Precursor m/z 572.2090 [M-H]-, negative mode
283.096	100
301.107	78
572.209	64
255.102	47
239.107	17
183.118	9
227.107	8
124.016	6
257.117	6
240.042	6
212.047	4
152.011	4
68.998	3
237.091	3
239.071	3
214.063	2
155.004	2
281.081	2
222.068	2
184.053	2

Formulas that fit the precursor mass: C29H37ClN3O5P (+0.6 ppm), C22H37ClN9O3PS (-0.6 ppm), C32H28ClN9 (+1.1 ppm), C19H38ClFN9O4PS (-2.6 ppm), C33H35NO6S (-3.9 ppm); 254 CHNOPSFCl formulas within 5 ppm. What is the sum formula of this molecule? C33H35NO6S. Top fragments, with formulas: 283.096 C17H15O4-, 255.102 C16H15O3-, 239.107 C16H15O2-. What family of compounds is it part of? Benzene and substituted derivatives / Anilides. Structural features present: amide, sulfone, phenol, benzene ring. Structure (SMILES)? CC(C)c1ccccc1Cc1cc(C(=O)Nc2ccc(S(=O)(=O)c3ccccc3C(C)(C)C)cc2)c(O)c(O)c1O. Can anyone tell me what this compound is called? TW-37. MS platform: Orbitrap ID-X, MSn scans merged into one pseudo-MS2. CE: NCE 20/40/45/60 merged.
